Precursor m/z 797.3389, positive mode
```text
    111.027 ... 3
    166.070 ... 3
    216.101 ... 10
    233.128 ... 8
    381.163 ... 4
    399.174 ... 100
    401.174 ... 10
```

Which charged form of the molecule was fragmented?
[2M+H]+
Provide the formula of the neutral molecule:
C22H26N2O3S
Product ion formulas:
381.163 C22H25N2O2S+, 233.128 C13H17N2O2+
Groups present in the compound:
amide, lactam, benzene ring, thiophene
Putative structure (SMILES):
CC1(CNC(=O)c2ccc(CN3CCCCC3=O)cc2)OCCc2sccc21
Instrument:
Bruker timsTOF Pro 2
Collision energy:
40 eV
CCS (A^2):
279.5
